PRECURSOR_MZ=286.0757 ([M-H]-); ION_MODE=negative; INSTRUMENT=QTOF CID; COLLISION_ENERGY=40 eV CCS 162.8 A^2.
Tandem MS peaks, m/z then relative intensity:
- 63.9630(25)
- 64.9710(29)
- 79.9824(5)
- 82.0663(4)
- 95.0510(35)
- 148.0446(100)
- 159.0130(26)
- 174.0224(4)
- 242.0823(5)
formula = C12H17NO5S
rdbe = 5
smiles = Cc1cc(S(=O)(=O)N2CC(C)C(C(=O)O)C2)c(C)o1
